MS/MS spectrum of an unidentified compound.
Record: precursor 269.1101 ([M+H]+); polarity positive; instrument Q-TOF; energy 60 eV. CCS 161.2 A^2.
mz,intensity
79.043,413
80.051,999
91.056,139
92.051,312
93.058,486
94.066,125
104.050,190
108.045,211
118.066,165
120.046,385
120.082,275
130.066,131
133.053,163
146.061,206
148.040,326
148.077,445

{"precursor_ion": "C13H15F2N2O2+", "formula": "C13H14F2N2O2", "smiles": "O=C(C1CCOC1c1ccncc1)N1CC(F)(F)C1", "name": "rac-4-[(2R,3R)-3-(3,3-difluoroazetidine-1-carbonyl)oxolan-2-yl]pyridine"}
